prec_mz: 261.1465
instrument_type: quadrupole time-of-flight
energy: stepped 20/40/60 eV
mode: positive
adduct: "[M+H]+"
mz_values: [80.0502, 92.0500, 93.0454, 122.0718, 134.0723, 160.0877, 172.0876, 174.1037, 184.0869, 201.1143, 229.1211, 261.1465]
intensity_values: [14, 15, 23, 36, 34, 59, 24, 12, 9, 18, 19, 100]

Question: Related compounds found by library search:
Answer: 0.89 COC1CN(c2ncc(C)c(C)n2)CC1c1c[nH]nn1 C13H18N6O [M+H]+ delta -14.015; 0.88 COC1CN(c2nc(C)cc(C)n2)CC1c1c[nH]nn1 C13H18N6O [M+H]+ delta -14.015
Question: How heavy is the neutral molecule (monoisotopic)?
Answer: 260.1386
Question: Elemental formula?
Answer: C12H16N6O
Question: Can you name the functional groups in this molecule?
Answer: methoxy, pyrrolidine, pyrimidine
Question: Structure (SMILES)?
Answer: COC1CN(c2nccc(C)n2)CC1c1c[nH]nn1
Question: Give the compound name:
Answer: 2-[(3S,4S)-3-methoxy-4-(1H-1,2,3-triazol-4-yl)pyrrolidin-1-yl]-4-methylpyrimidine
